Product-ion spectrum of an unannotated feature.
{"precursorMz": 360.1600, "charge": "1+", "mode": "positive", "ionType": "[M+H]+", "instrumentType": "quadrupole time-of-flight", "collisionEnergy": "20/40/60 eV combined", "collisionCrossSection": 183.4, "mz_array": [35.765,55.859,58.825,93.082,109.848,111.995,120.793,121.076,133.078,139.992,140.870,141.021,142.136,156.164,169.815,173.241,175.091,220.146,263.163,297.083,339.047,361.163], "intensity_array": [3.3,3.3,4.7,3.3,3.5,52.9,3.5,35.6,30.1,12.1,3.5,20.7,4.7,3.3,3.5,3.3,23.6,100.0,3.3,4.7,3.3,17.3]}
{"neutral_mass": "359.1513", "precursor_ion": "C18H23ClN5O+", "fragments": "121.076 C7H9N2+, 111.995 C5H3ClN+", "formula": "C18H22ClN5O", "rdbe": "10", "groups": "lactam, aniline nitrogen, pyridine, pyrazole, aryl chloride", "smiles": "Cn1cc(C2C(CNc3ncccc3Cl)CCC(=O)N2C2CC2)cn1"}
